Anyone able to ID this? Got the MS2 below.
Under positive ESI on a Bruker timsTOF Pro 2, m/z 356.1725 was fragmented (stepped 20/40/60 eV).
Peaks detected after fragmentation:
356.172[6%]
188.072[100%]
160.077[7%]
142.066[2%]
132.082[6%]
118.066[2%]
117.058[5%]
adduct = [M+H]+
formula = C18H21N5O3
smiles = CN1C(=O)CCc2cc(C(=O)N3CCCCC3c3nc(=O)[nH][nH]3)ccc21
